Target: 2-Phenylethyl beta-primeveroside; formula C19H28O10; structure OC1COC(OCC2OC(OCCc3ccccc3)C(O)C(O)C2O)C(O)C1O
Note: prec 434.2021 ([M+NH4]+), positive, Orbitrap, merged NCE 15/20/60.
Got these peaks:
strong (>30%): 85.0282 127.0390 133.0496 145.0497 163.0603 285.1337
medium (5-30%): 57.0333 69.0333 73.0282 97.0283 115.0391 295.1029
